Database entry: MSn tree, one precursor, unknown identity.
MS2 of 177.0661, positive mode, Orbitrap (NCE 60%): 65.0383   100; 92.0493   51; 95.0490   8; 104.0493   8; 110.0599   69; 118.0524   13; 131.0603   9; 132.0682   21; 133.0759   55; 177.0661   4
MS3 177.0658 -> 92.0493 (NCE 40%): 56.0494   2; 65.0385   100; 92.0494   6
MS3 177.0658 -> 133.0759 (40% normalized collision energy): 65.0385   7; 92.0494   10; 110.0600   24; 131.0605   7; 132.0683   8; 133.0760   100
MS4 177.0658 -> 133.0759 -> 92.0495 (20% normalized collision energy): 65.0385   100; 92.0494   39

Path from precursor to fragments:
C9H9N2O2+ -(CO2)-> C8H9N2+ -(C2H3N)-> C6H6N+
- Which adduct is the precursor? [M+H]+
- Which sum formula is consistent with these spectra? C9H8N2O2
- SMILES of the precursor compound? O=C(O)c1cnc2ccc(C)cn12
- Proposed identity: 6-methylimidazo[1,2-a]pyridine-3-carboxylic acid
